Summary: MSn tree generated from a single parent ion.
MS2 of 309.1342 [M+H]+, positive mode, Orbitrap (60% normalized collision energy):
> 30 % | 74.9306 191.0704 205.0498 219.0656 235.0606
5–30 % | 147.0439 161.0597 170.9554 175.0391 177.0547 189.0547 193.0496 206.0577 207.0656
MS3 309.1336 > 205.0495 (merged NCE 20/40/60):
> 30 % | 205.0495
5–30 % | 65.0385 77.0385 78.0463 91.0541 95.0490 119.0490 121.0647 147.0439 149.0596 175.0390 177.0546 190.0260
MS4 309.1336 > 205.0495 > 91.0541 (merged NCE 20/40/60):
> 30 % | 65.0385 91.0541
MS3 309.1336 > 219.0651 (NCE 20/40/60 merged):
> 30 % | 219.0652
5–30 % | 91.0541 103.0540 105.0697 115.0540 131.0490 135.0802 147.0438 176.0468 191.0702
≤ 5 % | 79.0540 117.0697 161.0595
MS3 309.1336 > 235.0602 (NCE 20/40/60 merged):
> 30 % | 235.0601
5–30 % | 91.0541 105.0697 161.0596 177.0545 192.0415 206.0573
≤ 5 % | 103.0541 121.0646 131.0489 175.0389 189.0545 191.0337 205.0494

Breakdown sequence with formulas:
C16H21O6+ -(C5H12O2)-> C11H9O4+
C16H21O6+ -(C4H10O2)-> C12H11O4+
C16H21O6+ -(C4H10O)-> C12H11O5+
Which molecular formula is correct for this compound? C16H20O6
Which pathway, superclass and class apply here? Shikimates and Phenylpropanoids; Coumarins
Translate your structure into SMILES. COc1cc2oc(=O)ccc2c(OC)c1CC(O)C(C)(C)O
What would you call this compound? Toddalolactone
In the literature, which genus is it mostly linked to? Toddalia
